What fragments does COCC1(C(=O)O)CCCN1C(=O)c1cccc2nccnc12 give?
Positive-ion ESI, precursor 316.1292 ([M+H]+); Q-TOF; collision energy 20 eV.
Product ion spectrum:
{"mz": [114.092, 157.040, 270.124, 284.104, 298.119, 316.130],
 "ab": [475, 999, 690, 153, 22, 62],
 "assignment": ["C6H12NO+", "C9H5N2O+", "C15H16N3O2+", "C15H14N3O3+", "C16H16N3O3+", "C16H18N3O4+"]}
Ion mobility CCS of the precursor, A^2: 167.2
